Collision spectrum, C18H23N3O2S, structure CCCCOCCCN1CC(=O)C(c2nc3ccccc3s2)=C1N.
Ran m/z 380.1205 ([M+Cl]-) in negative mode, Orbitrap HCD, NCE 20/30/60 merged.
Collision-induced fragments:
344.1426 999
312.0544 987
268.0631 751
230.0380 491
173.0173 331
126.0109 838
44.9977 612
